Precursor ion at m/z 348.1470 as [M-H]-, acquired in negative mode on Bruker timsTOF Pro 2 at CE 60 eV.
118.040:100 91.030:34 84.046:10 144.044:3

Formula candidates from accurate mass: C19H19N5O2 (+1.2 ppm), C15H24FNO7 (+1.7 ppm), C10H22F3N5O5 (-8.7 ppm), C8H25ClFN9OS (-9.3 ppm); 54 CHNOPSFCl formulas within 10 ppm
Neutral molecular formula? C19H19N5O2
Fragment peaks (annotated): 144.044 C9H6NO-; 118.040 C6H4N3-; 84.046 C4H6NO-
Compound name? 3-[(2-oxopyrrolidin-1-yl)methyl]-N-({[1,2,4]triazolo[4,3-a]pyridin-3-yl}methyl)benzamide
Any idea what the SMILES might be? O=C(NCc1nnc2ccccn12)c1cccc(CN2CCCC2=O)c1
